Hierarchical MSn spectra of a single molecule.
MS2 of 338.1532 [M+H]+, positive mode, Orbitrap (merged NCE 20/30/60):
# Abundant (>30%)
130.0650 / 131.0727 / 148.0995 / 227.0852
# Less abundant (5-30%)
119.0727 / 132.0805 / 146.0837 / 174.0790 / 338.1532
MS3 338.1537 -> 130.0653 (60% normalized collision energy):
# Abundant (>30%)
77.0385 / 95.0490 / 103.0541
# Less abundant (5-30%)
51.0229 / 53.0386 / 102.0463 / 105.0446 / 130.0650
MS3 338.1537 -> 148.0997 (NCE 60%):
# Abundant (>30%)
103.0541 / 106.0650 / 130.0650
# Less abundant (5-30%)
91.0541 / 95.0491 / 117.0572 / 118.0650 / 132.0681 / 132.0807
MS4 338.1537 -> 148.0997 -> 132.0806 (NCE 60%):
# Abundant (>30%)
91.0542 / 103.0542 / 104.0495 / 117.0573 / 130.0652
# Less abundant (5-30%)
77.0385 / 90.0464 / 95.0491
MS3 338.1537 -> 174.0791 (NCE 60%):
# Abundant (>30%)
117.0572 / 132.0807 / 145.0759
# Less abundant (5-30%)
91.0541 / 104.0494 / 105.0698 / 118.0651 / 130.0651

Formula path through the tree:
C16H24N3O3S+ -(C7H16N2O3S)-> C9H8N+
C16H24N3O3S+ -(C7H12NO3S)-> C9H12N2+ -(H2N)-> C9H10N+
C16H24N3O3S+ -(C6H14NO2S)-> C10H10N2O+
{"formula": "C16H23N3O3S", "smiles": "C1CN(C(=O)NCC2CCC2)Cc2cccc(NS(C)(=O)=O)c21"}
